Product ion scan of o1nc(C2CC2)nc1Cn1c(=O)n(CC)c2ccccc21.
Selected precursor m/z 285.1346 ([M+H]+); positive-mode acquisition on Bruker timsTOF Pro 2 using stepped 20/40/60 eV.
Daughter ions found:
| m/z | rel. int. |
|---|---|
| 175.0871 | 100 |
| 119.0607 | 46 |
| 163.0873 | 24 |
| 147.0562 | 17 |
| 285.1350 | 16 |
| 190.0983 | 9 |
| 135.0558 | 8 |
| 92.0499 | 7 |
| 147.0923 | 4 |
| 123.0557 | 4 |
| 107.0610 | 3 |
